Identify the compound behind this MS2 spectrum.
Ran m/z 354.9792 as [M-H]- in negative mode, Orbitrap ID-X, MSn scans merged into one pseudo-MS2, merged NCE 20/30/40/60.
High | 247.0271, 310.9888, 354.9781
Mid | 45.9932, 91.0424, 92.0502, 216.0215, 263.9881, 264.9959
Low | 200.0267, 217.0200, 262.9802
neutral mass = 355.9870
precursor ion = C13H8ClN2O6S-
fragments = 310.9888 C12H8ClN2O4S-, 263.9881 C12H7ClNO2S-, 92.0502 C6H6N-, 91.0424 C6H5N-, 45.9932 NO2-
neutral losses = CO2 (carbon dioxide) to 310.9888
formula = C13H9ClN2O6S
rdbe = 10
class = Sulfanilides
groups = carboxylic acid, aniline nitrogen, nitro, sulfonamide, benzene ring, aryl chloride
smiles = O=C(O)c1ccccc1NS(=O)(=O)c1ccc(Cl)c([N+](=O)[O-])c1
